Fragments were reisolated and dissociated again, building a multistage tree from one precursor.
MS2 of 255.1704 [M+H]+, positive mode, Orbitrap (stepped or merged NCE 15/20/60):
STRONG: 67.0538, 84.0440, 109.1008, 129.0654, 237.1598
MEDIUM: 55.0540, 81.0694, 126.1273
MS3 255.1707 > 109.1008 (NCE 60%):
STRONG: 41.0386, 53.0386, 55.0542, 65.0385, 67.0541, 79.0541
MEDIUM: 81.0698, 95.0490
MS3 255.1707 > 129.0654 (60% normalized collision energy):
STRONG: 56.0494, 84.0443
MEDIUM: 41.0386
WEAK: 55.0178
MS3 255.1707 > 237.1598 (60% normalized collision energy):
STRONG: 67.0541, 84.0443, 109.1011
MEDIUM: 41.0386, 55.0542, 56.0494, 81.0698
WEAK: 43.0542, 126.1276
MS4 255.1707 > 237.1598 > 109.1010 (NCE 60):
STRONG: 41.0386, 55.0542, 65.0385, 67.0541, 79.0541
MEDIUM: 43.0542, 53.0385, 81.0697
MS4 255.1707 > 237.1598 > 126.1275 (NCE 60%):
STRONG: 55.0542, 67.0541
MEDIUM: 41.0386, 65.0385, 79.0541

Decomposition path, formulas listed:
C13H23N2O3+ -(C5H10N2O3)-> C8H13+
C13H23N2O3+ -(C8H14O)-> C5H9N2O2+
C13H23N2O3+ -(H2O)-> C13H21N2O2+ -(C5H8N2O2)-> C8H13+
C13H23N2O3+ -(H2O)-> C13H21N2O2+ -(C5H5NO2)-> C8H16N+
Give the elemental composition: C13H22N2O3
Translate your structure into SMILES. CC1CCCC(O)(CNC(=O)C2CCC(=O)N2)C1
